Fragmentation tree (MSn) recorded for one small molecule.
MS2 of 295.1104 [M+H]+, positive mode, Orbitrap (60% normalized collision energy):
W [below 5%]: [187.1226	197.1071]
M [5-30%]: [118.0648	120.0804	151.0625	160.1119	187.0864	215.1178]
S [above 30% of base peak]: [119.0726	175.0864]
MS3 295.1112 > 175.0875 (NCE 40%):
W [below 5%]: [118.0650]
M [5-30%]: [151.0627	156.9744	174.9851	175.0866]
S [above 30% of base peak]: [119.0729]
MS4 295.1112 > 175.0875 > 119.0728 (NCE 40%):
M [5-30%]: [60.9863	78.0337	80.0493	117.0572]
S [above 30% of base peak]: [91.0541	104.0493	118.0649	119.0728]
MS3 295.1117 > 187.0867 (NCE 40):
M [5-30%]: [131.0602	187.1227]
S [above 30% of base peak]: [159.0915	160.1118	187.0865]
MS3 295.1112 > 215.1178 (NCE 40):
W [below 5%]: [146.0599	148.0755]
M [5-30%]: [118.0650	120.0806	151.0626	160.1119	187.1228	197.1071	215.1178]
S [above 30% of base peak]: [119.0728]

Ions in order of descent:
C14H19N2O3S+ -(C4H8O2S)-> C10H11N2O+ -(C2H2NO)-> C8H9N+
C14H19N2O3S+ -(C3H8O2S)-> C11H11N2O+
C14H19N2O3S+ -(CH4O2S)-> C13H15N2O+
{"formula": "C14H18N2O3S", "smiles": "C(=O)(c1ccnc(C2CC2)c1)N1CCC(S(C)(=O)=O)C1"}
